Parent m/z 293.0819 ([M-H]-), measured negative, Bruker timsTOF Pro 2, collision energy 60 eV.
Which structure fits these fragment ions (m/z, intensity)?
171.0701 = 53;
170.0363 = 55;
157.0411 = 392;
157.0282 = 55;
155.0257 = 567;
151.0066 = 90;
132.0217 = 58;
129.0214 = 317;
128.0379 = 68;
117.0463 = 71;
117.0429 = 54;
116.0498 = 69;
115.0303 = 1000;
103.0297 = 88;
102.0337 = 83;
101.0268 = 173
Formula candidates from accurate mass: C13H15ClN4O2 (+2.8 ppm), C12H19ClO6 (+7.3 ppm), C12H16F2O6 (-7.9 ppm); 47 CHNOPSFCl formulas within 10 ppm
Which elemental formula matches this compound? C13H15ClN4O2
Please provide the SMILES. CCOCC(=O)Nc1ccc(-c2n[nH]c(C)n2)c(Cl)c1
Which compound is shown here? N-[3-chloro-4-(5-methyl-1H-1,2,4-triazol-3-yl)phenyl]-2-ethoxyacetamide
